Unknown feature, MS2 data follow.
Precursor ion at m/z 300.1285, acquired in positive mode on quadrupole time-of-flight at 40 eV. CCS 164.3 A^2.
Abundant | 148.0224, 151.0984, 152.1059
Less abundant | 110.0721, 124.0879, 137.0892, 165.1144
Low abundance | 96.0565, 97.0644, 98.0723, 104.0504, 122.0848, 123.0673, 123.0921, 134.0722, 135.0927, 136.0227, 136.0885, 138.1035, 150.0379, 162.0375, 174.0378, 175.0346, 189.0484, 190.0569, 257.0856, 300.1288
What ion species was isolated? [M+H]+
Identify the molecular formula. C15H17N5S
Suggested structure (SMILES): CCc1nnc2n1CCN(Cc1nc3ccccc3s1)C2
